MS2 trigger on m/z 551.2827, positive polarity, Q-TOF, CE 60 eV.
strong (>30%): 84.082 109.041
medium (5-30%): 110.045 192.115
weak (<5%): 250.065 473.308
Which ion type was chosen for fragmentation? [2M+H]+
Based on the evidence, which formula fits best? C13H17N5O2
What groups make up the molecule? amide, pyrazole
Which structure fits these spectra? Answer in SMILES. Cc1c[nH]nc1C(=O)NC1CCCC1Oc1cn[nH]c1
